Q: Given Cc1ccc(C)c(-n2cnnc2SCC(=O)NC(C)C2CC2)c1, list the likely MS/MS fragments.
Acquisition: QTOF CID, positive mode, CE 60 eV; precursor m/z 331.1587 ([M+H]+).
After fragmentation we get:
above 30% of base peak: 105.070; 130.066; 164.054; 172.088. 5-30%: 103.055; 118.065; 132.078; 142.066; 145.077; 159.092; 184.087.
CCS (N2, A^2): 184.0
